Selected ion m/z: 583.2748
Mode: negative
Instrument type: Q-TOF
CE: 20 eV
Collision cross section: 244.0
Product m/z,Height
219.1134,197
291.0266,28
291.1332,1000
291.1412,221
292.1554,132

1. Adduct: [2M-H]-
2. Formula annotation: C15H20N2O4
3. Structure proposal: Cc1cccc(C(=O)N(CCC(=O)O)C2CCOCC2)n1
